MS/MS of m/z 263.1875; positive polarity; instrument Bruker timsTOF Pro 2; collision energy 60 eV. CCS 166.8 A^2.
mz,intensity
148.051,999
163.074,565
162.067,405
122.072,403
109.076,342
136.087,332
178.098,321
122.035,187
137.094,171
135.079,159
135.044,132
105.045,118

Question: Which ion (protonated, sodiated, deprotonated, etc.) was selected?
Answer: [M+H]+
Question: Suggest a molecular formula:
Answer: C14H22N4O
Question: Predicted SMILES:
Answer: CC(C)(C)c1nccc(NC2CCCC2C(N)=O)n1
